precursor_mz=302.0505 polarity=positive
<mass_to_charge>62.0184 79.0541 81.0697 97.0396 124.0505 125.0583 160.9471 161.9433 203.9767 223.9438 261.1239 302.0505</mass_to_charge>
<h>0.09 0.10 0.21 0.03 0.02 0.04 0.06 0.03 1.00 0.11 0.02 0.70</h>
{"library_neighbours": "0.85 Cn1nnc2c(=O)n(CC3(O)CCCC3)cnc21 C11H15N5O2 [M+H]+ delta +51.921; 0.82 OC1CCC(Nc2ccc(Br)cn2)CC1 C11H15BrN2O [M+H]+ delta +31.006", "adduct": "[M+H]+", "formula": "C11H16BrN3O2", "smiles": "Cn1ncc(NC2CCC(O)CC2)c(Br)c1=O", "instrument": "Orbitrap ID-X", "collision_energy": "stepped or merged NCE 20/30/45/60"}
